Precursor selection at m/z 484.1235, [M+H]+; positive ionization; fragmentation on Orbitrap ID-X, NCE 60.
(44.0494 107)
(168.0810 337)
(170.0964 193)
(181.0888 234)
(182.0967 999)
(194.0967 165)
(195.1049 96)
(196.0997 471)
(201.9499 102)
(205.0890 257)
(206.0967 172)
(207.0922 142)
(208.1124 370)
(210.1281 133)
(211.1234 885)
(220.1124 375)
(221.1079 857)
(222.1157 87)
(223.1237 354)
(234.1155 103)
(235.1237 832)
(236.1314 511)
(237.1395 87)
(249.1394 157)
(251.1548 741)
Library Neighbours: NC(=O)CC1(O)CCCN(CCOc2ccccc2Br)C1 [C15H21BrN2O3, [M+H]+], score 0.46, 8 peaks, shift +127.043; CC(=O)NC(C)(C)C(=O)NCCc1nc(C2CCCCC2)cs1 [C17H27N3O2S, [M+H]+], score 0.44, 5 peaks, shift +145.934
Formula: C24H26BrN3O3
Groups: ester, methoxy, tertiary amine, benzene ring, pyridine, indole, piperidine
Smiles: COC12CC(COC(=O)c3cncc(Br)c3)CN(C)C1Cc1cn(C)c3cccc2c13
Name: nicergoline
